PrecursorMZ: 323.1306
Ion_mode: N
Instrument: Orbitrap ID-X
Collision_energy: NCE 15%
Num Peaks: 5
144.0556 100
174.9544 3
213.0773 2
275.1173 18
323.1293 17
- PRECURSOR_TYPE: [M-H]-
- Neutral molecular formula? C18H17FN4O
- Interpreted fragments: 144.0556 C8H6N3-
- Putative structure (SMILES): Cc1cccc(C(=O)NCCn2cc(-c3ccccc3)nn2)c1F
